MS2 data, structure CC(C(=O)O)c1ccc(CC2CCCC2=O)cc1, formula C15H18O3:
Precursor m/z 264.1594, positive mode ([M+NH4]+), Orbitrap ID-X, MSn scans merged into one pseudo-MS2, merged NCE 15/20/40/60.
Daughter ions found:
65.039 7 C5H5+
89.039 8 C7H5+
91.054 23 C7H7+
115.054 38 C9H7+
117.070 72 C9H9+
118.078 11 C9H10+
201.127 100 C14H17O+
264.159 7
